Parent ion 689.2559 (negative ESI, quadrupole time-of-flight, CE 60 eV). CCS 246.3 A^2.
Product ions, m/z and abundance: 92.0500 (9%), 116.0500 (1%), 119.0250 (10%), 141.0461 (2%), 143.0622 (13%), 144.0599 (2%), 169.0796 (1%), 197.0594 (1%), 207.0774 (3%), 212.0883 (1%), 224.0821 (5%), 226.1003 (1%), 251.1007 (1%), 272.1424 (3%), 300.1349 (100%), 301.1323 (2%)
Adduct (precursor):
[2M-H]-
Neutral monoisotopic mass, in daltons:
345.1325
Q: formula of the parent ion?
C34H37N6O10-
Label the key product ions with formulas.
300.1349 C16H18N3O3-; 272.1424 C15H18N3O2-; 224.0821 C13H10N3O-; 207.0774 C10H11N2O3-; 143.0622 C9H7N2-; 92.0500 C6H6N-
Interpret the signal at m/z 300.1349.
C16H18N3O3-
So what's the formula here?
C17H19N3O5
Rings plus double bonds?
10
Which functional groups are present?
carboxylic acid; amide; methoxy; benzene ring; morpholine; pyrazole
What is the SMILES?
COCC1CN(C(=O)c2cc(C(=O)O)nn2-c2ccccc2)CCO1
